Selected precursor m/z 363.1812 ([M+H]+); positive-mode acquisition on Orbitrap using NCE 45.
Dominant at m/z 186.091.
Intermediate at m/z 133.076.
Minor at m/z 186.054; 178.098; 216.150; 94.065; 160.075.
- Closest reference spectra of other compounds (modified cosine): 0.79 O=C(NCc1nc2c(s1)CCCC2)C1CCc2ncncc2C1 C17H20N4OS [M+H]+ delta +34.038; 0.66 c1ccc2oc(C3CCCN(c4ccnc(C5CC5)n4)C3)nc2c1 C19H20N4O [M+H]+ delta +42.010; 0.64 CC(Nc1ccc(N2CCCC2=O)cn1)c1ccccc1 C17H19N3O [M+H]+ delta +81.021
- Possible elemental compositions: C11H20F2N10O2 (+0.1 ppm), C21H22N4O2 (-1.0 ppm), C20H26O6 (+2.7 ppm), C10H24F2N6O6 (+3.8 ppm), C18H23FN4O3 (-4.1 ppm); 33 CHNOPSFCl formulas within 5 ppm
- Composition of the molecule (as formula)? C21H22N4O2
- Give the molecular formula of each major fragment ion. 216.150 C13H18N3+, 186.091 C12H12NO+, 186.054 C11H8NO2+, 178.098 C9H12N3O+, 133.076 C8H9N2+
- SMILES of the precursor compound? O=C(c1cc(C)nc(C2CC2)n1)N1CCCC(c2nc3ccccc3o2)C1
